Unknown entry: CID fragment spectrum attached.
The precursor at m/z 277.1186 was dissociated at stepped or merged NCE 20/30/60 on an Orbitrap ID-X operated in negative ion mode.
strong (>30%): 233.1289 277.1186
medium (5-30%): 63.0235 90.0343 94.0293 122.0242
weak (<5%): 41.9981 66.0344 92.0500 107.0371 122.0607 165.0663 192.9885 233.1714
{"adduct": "[M-H]-", "precursor_ion": "C14H17N2O4-", "fragments": "233.1289 C13H17N2O2-; 122.0242 C6H4NO2-; 94.0293 C5H4NO-; 90.0343 C6H4N-; 63.0235 C5H3-", "diagnostic_ions": "41.9981 = cyanate", "formula": "C14H18N2O4", "groups": "carboxylic acid; amide; methoxy; pyridine; piperidine", "smiles": "COCc1cncc(C(=O)N2CCCC(C(=O)O)C2)c1"}
